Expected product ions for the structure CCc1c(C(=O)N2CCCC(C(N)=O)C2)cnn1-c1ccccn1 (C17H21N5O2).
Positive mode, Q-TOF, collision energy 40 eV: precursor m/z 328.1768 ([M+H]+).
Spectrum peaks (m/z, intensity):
m/z (Th)  Intensity
78.0345  5
131.0607  4
144.0805  2
145.0765  15
155.0609  8
157.0646  3
172.0873  17
173.0715  5
200.0823  100
CCS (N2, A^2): 178.7
